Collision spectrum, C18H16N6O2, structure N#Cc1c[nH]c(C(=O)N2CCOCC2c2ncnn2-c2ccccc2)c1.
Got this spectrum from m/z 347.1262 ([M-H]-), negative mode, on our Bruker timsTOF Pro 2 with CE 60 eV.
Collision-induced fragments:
+++ (above 30% of base peak): 117.045 [C7H5N2-] / 91.030 [C5H3N2-] | ++ (5-30%): 93.020 / 90.022 [C5H2N2-] | + (below 5%): 183.067 [C10H7N4-] / 167.061 / 116.026 [C6H2N3-]
